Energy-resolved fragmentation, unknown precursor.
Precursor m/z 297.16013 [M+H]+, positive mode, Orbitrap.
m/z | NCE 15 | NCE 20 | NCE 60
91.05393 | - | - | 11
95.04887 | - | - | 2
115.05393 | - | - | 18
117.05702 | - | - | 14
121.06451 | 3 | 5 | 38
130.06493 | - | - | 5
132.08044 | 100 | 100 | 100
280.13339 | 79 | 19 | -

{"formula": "C18H20N2O2", "smiles": "COc1cccc(CC(=O)NC2Cc3ccccc3C2N)c1"}
